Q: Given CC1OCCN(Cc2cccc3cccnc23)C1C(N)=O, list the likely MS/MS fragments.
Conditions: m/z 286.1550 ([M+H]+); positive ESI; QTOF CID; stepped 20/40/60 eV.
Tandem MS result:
30-100%	142.066 286.156
5-30%	115.055 116.051 141.058 241.134
0-5%	99.068 156.081
